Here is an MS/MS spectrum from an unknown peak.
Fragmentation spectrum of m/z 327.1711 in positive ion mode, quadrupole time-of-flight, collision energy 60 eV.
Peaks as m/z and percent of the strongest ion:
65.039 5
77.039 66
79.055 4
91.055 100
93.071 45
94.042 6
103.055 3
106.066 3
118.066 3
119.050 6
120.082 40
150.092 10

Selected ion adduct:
[M+H]+
What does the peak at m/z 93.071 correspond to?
C7H9+
What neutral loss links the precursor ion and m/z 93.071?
C12H14N2O3
Characteristic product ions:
91.055 = benzyl/tropylium; 77.039 = phenyl
Which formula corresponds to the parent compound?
C19H22N2O3
Q: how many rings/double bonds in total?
10
Functional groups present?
amide; methoxy; benzene ring; pyridine
Assigned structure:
COc1c(C)cnc(CN(C)C(=O)C2Cc3ccccc3O2)c1C
